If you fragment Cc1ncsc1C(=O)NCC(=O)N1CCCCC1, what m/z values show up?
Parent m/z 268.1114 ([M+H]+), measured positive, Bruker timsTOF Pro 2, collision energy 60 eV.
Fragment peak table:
**HIGH** 70.997 / 126.002 [C5H4NOS+]
**MID** 98.005 [C4H4NS+]
CCS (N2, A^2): 158.0
